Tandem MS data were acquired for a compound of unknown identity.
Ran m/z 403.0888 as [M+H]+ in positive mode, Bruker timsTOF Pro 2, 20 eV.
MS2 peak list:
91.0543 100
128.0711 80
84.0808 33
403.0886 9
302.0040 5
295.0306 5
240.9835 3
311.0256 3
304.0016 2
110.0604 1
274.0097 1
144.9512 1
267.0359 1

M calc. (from [M+H]+): 403.0888 - 1.0073 = 402.0815 Da
Accurate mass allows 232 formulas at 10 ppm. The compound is C20H19ClN2O3S (+2.6 ppm, 12 rings plus double bonds).
Sub-formulas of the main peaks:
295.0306 C13H12ClN2O2S+, loss of C7H8O
128.0711 C6H10NO2+, loss of C14H10ClNOS
91.0543 C7H7+, loss of C13H13ClN2O3S; benzyl/tropylium
84.0808 C5H10N+, loss of C15H10ClNO3S; tetrahydropyridinium (piperidine type)
Identified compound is 4-(benzyloxy)-1-[5-(5-chlorothiophen-2-yl)-1,2-oxazole-3-carbonyl]piperidine; C20H19ClN2O3S; O=C(c1cc(-c2ccc(Cl)s2)on1)N1CCC(OCc2ccccc2)CC1
